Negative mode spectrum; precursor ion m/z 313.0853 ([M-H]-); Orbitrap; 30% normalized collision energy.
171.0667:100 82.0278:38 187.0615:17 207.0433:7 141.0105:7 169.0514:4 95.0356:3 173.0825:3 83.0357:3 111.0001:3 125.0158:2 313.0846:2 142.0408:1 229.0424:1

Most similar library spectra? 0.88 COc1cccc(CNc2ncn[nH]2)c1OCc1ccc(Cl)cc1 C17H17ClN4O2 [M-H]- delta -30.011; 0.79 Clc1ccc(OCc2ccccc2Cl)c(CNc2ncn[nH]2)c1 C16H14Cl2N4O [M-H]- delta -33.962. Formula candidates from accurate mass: C16H15ClN4O (-2.7 ppm), C9H11F5N6O (+3.6 ppm), C11H17F3N2O3S (+4.4 ppm); 34 CHNOPSFCl formulas within 5 ppm. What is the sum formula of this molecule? C16H15ClN4O. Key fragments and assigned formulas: 187.0615 C9H7N4O-, 171.0667 C9H7N4-, 169.0514 C9H5N4-, 141.0105 C7H6ClO-, 82.0278 C2H2N4-. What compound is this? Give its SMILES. Clc1cccc(COc2ccccc2CNc2ncn[nH]2)c1. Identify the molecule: N-{2-[(3-chlorobenzyl)oxy]benzyl}-1H-1,2,4-triazol-3-amine.
